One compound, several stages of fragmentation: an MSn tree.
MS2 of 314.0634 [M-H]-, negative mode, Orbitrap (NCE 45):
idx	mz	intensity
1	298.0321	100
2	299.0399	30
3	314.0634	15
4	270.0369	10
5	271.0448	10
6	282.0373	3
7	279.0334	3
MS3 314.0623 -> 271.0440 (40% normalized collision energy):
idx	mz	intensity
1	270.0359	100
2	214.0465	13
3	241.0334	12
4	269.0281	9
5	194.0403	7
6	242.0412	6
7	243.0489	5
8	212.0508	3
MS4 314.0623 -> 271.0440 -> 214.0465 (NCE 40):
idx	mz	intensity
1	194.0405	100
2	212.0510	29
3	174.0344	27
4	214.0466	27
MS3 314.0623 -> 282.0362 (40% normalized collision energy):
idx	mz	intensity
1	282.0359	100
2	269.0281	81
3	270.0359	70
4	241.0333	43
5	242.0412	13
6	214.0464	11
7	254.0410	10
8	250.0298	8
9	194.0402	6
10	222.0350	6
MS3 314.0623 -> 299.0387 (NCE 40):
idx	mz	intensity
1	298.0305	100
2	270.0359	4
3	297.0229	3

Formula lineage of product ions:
C17H10F2NO3- -(C2H3O)-> C15H7F2NO2-
C17H10F2NO3- -(CH4O)-> C16H6F2NO2-
C17H10F2NO3- -(CH3)-> C16H7F2NO3-
{"formula": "C17H11F2NO3", "smiles": "COc1ccc(C(=O)c2c[nH]c3cc(F)c(F)cc3c2=O)cc1"}
